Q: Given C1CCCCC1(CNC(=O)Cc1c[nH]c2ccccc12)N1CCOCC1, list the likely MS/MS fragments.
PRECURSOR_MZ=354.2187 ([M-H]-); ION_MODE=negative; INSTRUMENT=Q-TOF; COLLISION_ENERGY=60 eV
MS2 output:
# dominant (> 30 %)
116.0510 [C8H6N-]	128.0510 [C9H6N-]	130.0670 [C9H8N-]
# intermediate (5–30 %)
106.0662 [C7H8N-]	142.0680 [C10H8N-]	143.0605 [C9H7N2-]	267.1491 [C17H19N2O-]	354.2177 [C21H28N3O2-]
# minor (≤ 5 %)
187.0856
Ion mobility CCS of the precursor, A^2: 183.3
